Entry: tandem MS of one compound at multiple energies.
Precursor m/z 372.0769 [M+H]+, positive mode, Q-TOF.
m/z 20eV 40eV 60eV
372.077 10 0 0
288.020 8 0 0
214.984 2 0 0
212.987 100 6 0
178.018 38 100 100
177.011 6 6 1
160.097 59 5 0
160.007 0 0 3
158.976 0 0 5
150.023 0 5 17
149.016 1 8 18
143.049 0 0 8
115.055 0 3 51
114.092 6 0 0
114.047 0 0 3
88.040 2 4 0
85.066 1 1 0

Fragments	212.987 C10H7Cl2O+; 160.097 C7H14NO3+; 150.023 C9H7Cl+; 149.016 C9H6Cl+; 115.055 C9H7+
Formula	C17H19Cl2NO4
Name	2-{1-[2-(2,4-dichlorophenyl)cyclopropyl]-N-(oxan-4-yl)formamido}acetic acid
Smiles	O=C(O)CN(C(=O)C1CC1c1ccc(Cl)cc1Cl)C1CCOCC1
